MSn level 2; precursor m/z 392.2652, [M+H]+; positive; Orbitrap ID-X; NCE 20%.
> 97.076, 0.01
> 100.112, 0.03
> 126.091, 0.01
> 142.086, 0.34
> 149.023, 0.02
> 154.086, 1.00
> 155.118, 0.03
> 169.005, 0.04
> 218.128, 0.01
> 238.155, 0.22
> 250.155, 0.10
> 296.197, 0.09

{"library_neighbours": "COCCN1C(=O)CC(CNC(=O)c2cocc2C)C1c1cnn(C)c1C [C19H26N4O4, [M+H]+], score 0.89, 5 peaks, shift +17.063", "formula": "C20H33N5O3", "precursor_ion": "C20H34N5O3+", "smiles": "C(CN1C(=O)CC(CNC(=O)N2CC(C)(CC)C2)C1c1cnn(C)c1C)OC"}
